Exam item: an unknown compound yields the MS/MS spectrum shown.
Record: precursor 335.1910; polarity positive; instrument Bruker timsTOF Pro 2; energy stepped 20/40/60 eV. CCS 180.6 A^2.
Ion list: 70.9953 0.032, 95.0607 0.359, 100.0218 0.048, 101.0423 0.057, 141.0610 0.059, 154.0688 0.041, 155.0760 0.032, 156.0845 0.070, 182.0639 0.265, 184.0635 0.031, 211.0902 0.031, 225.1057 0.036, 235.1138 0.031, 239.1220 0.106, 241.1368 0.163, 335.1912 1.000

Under [M+H]+, neutral M equals 335.1910 - 1.0073 = 334.1837 Da.
Got 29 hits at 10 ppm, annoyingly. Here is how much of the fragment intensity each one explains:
C14H27FN4O2S -0.5 ppm, 95%
C15H31N2O2PS -2.0 ppm, 93%
C17H26N4OS +3.0 ppm, 98%
C14H30N4OS2 -7.1 ppm, 61%
C10H23FN10S +7.6 ppm, 65%
C17H26N4OS (+3.0 ppm, RDBE 7) gives the best fit to the product ions.
Candidate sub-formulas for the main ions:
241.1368 C12H21N2OS+, loss of C5H6N2
239.1220 C12H19N2OS+, loss of C5H8N2
182.0639 C9H12NOS+, loss of C8H15N3
156.0845 C8H14NS+, loss of C9H13N3O
141.0610 C7H11NS+, loss of C10H16N3O
100.0218 C4H6NS+, loss of C13H21N3O
95.0607 C5H7N2+, loss of C12H20N2OS
The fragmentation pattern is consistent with Cc1nc(C(C)(C)C)sc1C(=O)N(Cc1cnn(C)c1)C(C)C, formula C17H26N4OS.
